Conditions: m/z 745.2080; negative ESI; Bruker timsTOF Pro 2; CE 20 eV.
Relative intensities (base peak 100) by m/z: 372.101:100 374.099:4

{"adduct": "[2M-H]-", "formula": "C20H20ClNO4"}
